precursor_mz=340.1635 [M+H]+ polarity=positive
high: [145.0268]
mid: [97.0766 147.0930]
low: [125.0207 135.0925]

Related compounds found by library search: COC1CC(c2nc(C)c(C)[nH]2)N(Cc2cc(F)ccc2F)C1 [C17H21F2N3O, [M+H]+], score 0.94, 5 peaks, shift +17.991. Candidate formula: C17H20F3N3O. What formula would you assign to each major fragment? 145.0268 C7H4F3+, 97.0766 C5H9N2+. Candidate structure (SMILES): c1(F)cc(F)c(F)cc1CN1CC(OC)CC1c1nc(C)c(C)[nH]1. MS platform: Bruker timsTOF Pro 2. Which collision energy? 60 eV. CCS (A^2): 173.6.
